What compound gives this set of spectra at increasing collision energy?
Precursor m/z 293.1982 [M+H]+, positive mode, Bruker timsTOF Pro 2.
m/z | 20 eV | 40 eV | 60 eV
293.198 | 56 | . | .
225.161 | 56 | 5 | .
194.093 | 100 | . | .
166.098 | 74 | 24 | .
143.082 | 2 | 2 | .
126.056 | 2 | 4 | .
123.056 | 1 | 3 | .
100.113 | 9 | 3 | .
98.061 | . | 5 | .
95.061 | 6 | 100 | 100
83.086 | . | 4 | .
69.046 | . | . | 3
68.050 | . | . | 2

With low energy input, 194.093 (C9H12N3O2+) is the prominent product ion; with high energy input, 95.061 (C5H7N2+) is.
1. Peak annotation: 225.161 C12H21N2O2+, 194.093 C9H12N3O2+, 166.098 C8H12N3O+, 95.061 C5H7N2+
2. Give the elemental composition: C15H24N4O2
3. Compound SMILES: CC(C(=O)N(C)CC(=O)N1CCCC1(C)C)n1cccn1
4. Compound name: N-[2-(2,2-dimethylpyrrolidin-1-yl)-2-oxoethyl]-N-methyl-2-(1H-pyrazol-1-yl)propanamide
